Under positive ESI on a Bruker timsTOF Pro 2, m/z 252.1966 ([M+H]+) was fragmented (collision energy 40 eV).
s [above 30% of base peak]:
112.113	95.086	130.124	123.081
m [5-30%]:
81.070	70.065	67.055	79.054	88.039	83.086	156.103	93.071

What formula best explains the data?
C15H25NO2
Fragment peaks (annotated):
130.124 C7H16NO+; 112.113 C7H14N+; 95.086 C7H11+
Structure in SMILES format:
C1CC(C(C)O)CCN1C(=O)CC1=CCCCC1
